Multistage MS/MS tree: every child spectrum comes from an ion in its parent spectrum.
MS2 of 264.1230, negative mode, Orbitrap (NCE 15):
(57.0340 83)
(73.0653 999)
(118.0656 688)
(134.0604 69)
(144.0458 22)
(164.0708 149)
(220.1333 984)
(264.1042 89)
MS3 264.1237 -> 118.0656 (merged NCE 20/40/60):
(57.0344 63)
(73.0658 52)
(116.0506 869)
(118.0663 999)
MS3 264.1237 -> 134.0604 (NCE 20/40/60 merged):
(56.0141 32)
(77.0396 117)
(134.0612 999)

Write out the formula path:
C14H18NO4- -(C6H10O4)-> C8H8N-
C14H18NO4- -(C6H10O3)-> C8H8NO-
Q: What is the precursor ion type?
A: [M-H]-
Q: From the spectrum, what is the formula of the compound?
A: C14H19NO4
Q: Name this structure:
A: boc-d-n-me-phg-oh
Q: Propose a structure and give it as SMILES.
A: CN(C(=O)OC(C)(C)C)C(C(=O)O)c1ccccc1
